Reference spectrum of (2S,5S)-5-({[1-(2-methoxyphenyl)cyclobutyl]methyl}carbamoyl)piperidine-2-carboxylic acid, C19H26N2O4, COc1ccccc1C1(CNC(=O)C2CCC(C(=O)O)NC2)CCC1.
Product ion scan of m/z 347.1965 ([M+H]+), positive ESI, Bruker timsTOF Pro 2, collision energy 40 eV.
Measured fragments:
large:
121.0655, 175.1114
medium:
82.0662, 84.0817, 91.0535, 93.0705, 98.0614, 128.0716, 156.0646, 301.1914
small:
100.0769, 105.0710, 107.0470, 110.0592, 127.0860, 133.0649, 138.0907, 146.0715, 192.1397, 246.1524
CCS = 184.3
